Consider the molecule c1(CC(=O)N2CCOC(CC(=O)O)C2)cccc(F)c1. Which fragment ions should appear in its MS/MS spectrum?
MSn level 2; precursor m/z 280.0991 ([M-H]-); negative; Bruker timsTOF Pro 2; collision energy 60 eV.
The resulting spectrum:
|mass/charge|rel. int.|annotation|
|:-:|:-:|:-:|
|65.003|0.020|C4HO-|
|87.024|0.039|C7H3-|
|89.003|0.030||
|89.039|0.088|C7H5-|
|109.046|0.372|C7H6F-|
|115.018|0.337|C8H3O-|
|135.025|1.000|C8H4FO-|
CCS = 164.5
